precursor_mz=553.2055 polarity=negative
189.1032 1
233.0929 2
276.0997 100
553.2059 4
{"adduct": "[2M-H]-", "formula": "C13H15N3O4", "precursor_ion": "C26H29N6O8-", "smiles": "C(=O)(NC1CCN(C(N)=O)C1)c1cccc(C(=O)O)c1", "instrument": "Bruker timsTOF Pro 2", "collision_energy": "20 eV", "ccs": "229.7"}
